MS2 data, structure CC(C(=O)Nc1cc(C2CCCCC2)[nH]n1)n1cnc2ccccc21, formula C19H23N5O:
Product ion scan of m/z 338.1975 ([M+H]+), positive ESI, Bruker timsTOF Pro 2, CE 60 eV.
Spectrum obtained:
mz,intensity
110.0715,100
119.0606,77
192.1500,44
202.1340,36
145.0763,27
120.0570,25
84.0557,15
92.0498,14
83.0855,12
148.0868,10
166.1341,8
123.0786,8
176.1184,7
83.0605,6
173.0711,5
93.0446,5
